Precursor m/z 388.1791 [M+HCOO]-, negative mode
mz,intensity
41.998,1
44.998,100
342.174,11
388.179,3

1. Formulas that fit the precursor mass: C18H22FN5O (+0.2 ppm), C10H29N7O2S2 (-4.4 ppm), C14H31Cl2N3O2 (+4.6 ppm); 18 CHNOPSFCl formulas within 5 ppm
2. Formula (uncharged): C18H22FN5O
3. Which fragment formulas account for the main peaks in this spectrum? 342.174 C18H21FN5O-
4. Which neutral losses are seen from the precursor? CH2O2 (formic acid from the adduct) to 342.174
5. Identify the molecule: 1-[(3-fluorophenyl)methyl]-3-[1-(6-methylpyridazin-3-yl)piperidin-3-yl]urea
6. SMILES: Cc1ccc(N2CCCC(NC(=O)NCc3cccc(F)c3)C2)nn1
7. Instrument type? Orbitrap ID-X
8. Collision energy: stepped or merged NCE 15/20/60
